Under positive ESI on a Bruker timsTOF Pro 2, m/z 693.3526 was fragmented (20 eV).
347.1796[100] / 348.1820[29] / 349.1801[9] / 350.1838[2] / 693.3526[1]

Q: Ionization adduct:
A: [2M+H]+
Q: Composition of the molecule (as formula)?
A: C19H26N2O2S
